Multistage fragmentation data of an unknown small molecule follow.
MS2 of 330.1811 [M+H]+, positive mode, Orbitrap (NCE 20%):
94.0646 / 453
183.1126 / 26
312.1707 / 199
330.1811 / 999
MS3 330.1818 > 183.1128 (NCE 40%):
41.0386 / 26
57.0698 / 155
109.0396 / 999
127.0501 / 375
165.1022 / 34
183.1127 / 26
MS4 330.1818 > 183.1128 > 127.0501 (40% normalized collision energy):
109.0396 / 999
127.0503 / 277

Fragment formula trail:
C18H24N3O3+ -(C9H9NO)-> C9H15N2O2+ -(C4H8)-> C5H7N2O2+
- Proposed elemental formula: C18H23N3O3
- Tentative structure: Cc1noc(C)c1CC(=O)N1CCC(O)(Cc2ccncc2)CC1
